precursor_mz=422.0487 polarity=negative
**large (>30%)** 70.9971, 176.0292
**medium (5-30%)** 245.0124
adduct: [M-H]-
formula: C20H14ClN5O2S
precursor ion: C20H13ClN5O2S-
smiles: Cc1nc(-c2ncccn2)sc1C(=O)Nc1ccc(Oc2ccncc2)c(Cl)c1
instrument: Bruker timsTOF Pro 2
collision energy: 40 eV
ccs: 208.8
